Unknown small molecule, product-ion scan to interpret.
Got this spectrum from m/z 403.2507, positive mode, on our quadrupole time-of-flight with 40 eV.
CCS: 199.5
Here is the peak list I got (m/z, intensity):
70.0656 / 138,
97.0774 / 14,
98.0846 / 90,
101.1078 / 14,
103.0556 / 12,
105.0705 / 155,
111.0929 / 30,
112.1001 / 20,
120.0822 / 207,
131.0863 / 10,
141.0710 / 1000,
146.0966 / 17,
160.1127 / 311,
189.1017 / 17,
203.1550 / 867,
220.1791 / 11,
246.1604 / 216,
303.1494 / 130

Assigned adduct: [M+H]+. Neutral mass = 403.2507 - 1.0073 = 402.2434 Da.
58 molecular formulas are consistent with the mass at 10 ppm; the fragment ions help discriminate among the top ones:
C23H35N2O2P -0.5 ppm, 96%
C22H31FN4O2 +0.8 ppm, 96%
C25H30N4O +3.6 ppm, 100%
Taking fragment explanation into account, C25H30N4O ranks highest (+3.6 ppm; RDBE 13).
Sub-formulas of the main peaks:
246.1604 C14H20N3O+, loss of C11H11N
203.1550 C13H19N2+, loss of C12H12N2O
160.1127 C11H14N+, loss of C14H17N3O
141.0710 C11H9+, loss of C14H22N4O
120.0822 C8H10N+, loss of C17H21N3O
Which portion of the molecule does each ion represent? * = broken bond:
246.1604 *C(=O)NC(CN1CCN(C)CC1)c1ccccc1
203.1550 *C(CN1CCN(C)CC1)c1ccccc1
141.0710 *Cc1ccc2ccccc2c1
120.0822 *CC(N*)c1ccccc1
Match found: C25H30N4O / CN1CCN(CC(NC(=O)NCc2ccc3ccccc3c2)c2ccccc2)CC1
